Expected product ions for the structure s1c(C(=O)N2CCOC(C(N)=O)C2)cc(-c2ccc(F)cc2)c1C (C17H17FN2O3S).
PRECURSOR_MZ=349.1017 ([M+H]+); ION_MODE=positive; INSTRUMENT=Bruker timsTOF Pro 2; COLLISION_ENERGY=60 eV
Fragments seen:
Minor [up to 5%] at m/z 189.017 176.010 145.045 190.025.
Moderate [5 to 30%] at m/z 146.053 127.055 134.053 133.045 171.026 191.033.
Major [over 30%] at m/z 147.061 219.028.
Ion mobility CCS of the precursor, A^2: 182.9
